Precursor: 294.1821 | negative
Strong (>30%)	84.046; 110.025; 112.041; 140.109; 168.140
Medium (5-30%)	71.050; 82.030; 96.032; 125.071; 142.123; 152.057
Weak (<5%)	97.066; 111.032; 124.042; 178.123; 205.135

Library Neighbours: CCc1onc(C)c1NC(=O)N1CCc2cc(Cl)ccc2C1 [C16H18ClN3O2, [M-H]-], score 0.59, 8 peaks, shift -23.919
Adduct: [M-H]-
Formula: C15H25N3O3
Groups: alcohol, urea, piperidine
Smiles: CCc1onc(C)c1NC(=O)N1CCCC(CC)(CO)C1
Instrument: Bruker timsTOF Pro 2
Collision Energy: 40 eV
Ccs: 182.2
